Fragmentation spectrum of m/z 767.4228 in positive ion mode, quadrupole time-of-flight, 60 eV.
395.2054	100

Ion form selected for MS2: [2M+Na]+
Formula: C20H28N4O3
